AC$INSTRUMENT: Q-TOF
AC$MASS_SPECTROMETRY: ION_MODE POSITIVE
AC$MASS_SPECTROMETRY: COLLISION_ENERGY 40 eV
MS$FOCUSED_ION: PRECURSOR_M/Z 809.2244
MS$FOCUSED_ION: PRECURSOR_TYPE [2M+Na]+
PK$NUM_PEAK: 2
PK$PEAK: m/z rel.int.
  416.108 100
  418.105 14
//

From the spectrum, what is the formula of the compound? C18H23N3O3S2. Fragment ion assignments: 416.108 C18H23N3NaO3S2+.
